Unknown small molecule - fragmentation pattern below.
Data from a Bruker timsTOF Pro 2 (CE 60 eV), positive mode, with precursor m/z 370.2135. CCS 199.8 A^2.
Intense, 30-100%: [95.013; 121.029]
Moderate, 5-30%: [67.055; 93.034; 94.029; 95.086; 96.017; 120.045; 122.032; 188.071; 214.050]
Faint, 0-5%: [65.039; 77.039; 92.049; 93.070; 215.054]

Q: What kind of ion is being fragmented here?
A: [M+H]+
Q: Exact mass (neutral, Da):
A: 369.2052
Q: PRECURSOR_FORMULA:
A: C21H28N3O3+
Q: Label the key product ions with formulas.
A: 214.050 C12H8NO3+; 95.086 C7H11+; 95.013 C5H3O2+; 94.029 C5H4NO+; 67.055 C5H7+
Q: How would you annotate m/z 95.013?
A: C5H3O2+
Q: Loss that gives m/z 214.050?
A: C9H20N2
Q: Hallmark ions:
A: 77.039 = phenyl
Q: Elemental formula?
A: C21H27N3O3
Q: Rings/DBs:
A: 10
Q: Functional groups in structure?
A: amide; tertiary amine; benzene ring; furan
Q: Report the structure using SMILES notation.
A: CN(C)C1(CNC(=O)c2ccc(NC(=O)c3ccco3)cc2)CCCCC1
